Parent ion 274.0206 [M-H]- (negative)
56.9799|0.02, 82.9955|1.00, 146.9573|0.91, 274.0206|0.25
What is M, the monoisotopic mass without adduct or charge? 275.0286. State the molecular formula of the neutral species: C10H13NO4S2. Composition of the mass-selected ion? C10H12NO4S2-. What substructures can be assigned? carboxylic acid; sulfonamide; piperidine; thiophene. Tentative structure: O=C(O)C1CCCCN1S(=O)(=O)c1cccs1. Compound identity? 1-(thiophene-2-sulfonyl)piperidine-2-carboxylic acid. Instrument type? Orbitrap ID-X. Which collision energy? NCE 20/30/60 merged.
